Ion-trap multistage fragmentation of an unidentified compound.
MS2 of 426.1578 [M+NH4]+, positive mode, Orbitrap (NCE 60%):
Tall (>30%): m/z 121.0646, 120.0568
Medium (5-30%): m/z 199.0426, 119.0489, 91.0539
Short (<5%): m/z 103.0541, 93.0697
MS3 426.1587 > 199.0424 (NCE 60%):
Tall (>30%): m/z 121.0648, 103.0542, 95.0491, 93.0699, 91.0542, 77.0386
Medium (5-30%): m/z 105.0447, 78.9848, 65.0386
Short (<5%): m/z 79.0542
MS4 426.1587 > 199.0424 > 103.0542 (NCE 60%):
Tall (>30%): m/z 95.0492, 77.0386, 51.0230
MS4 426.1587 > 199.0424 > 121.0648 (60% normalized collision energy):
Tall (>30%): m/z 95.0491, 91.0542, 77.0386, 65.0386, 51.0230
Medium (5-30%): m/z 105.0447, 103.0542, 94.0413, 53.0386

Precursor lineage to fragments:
C20H28NO7S+ -(C11H17NO4)-> C9H11O3S+ -(CH4O3S)-> C8H7+
C20H28NO7S+ -(C11H17NO4)-> C9H11O3S+ -(CH2O2S)-> C8H9O+
Formula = C20H24O7S
Class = Phenylpropanoids and polyketides / Phenylpropanoic acids
Smiles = c1cc(OS(C)(=O)=O)ccc1CCOc1ccc(CC(OCC)C(=O)O)cc1
Name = Tesaglitazar
